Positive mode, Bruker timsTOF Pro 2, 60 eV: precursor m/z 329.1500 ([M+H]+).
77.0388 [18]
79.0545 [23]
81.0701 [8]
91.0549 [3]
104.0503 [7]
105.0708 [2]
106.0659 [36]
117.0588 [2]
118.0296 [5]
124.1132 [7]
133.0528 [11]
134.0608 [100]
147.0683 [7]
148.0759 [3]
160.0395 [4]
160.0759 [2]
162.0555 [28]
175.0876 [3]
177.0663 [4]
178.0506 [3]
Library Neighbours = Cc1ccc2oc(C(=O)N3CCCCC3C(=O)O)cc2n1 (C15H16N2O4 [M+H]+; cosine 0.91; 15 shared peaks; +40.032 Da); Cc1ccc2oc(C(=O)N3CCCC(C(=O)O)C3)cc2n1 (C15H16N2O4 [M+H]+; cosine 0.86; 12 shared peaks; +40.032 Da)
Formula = C18H20N2O4
Rdbe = 10
Smiles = Cc1ccc2oc(C(=O)N3C(C(=O)O)CC4CCCCC43)cc2n1
